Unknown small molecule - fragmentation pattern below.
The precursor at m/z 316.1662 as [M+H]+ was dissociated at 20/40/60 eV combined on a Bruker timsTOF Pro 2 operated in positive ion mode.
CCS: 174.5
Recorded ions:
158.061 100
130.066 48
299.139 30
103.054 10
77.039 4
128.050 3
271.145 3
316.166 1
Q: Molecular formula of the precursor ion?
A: C17H22N3O3+
Q: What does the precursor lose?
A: H3N (ammonia) to 299.139
Q: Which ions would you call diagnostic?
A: 77.039 = phenyl
Q: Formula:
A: C17H21N3O3
Q: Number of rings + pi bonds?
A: 9
Q: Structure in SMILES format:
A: Cn1ccc2c(C(=O)NCC3(C(N)=O)CCOCC3)cccc21
